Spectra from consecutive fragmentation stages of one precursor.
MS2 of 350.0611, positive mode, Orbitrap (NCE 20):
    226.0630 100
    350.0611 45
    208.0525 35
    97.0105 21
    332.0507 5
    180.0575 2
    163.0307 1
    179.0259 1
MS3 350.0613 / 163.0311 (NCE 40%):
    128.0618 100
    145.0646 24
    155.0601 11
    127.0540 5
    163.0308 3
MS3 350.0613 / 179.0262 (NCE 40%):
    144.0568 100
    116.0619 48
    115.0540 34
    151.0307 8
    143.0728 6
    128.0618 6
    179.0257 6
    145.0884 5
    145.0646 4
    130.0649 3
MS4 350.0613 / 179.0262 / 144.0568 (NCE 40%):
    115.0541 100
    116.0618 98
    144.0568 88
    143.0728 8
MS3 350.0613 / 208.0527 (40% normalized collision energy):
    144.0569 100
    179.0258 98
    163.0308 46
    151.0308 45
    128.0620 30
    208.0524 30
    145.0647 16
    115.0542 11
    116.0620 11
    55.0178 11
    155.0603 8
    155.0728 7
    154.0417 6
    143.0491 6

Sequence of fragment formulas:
C17H17ClNO3S+, minus C7H9NO3S gives C10H8Cl+
C17H17ClNO3S+, minus C7H9NO2S gives C10H8ClO+, minus Cl gives C10H8O+
C17H17ClNO3S+, minus C6H6O2S gives C11H11ClNO+
1. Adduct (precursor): [M+H]+
2. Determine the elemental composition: C17H16ClNO3S
3. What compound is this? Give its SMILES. O=C(O)C1CN(C(=O)Cc2ccsc2)CC1c1ccc(Cl)cc1
